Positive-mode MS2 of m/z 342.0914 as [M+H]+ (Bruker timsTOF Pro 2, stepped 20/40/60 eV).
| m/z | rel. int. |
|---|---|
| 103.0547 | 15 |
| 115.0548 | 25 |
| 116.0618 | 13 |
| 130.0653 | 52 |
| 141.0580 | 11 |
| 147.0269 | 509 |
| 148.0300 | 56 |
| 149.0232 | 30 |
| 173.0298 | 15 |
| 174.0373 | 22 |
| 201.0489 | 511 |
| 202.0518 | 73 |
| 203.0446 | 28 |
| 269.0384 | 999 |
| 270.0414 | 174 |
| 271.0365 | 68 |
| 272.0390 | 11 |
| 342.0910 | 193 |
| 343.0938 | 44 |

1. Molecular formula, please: C17H15N3O3S
2. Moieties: amide, alcohol, benzene ring, thiazole, pyrimidine
3. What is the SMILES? c12ncc(C(=O)N3CC(O)C3)c(=O)n1cc(Cc1ccccc1)s2
